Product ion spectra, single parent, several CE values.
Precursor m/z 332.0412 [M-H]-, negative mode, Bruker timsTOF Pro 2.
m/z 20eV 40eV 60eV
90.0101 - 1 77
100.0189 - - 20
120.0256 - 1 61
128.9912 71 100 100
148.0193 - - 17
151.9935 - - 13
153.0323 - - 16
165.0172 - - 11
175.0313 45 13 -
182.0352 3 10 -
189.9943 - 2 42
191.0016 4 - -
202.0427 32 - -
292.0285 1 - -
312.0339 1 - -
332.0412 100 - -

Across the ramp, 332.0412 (C16H9ClF2N3O-) is the base peak at the low end and 128.9912 (C6H3ClF-) at the high end.
Write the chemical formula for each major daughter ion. 182.0352 C10H4N3O-; 128.9912 C6H3ClF-; 120.0256 C7H3FN-; 90.0101 C4N3-
Molecular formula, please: C16H10ClF2N3O
SMILES: O=C(Nc1cnn(-c2ccccc2F)c1)c1cc(Cl)ccc1F
